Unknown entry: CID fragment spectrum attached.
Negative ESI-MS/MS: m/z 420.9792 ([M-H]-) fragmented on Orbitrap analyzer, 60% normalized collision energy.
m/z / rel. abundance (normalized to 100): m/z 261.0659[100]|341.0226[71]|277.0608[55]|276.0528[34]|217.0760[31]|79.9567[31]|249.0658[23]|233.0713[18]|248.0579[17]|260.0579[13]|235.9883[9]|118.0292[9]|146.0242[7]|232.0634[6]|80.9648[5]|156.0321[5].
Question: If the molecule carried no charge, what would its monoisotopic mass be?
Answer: 421.9879
Question: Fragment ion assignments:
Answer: 341.0226 C16H9N2O5S-; 261.0659 C16H9N2O2-; 260.0579 C16H8N2O2-; 233.0713 C15H9N2O-; 232.0634 C15H8N2O-; 217.0760 C15H9N2-; 80.9648 HO3S-; 79.9567 O3S-
Question: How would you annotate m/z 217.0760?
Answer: C15H9N2-
Question: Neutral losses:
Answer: O3S (sulfur trioxide) to 341.0226
Question: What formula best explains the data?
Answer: C16H10N2O8S2
Question: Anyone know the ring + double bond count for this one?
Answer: 13
Question: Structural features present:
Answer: ketone, phenol, sulfonic acid, benzene ring, indole
Question: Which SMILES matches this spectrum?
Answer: O=C1C(c2[nH]c3ccc(S(=O)(=O)O)cc3c2O)=Nc2ccc(S(=O)(=O)O)cc21
Question: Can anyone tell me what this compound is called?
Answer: Indigotindisulfonic acid
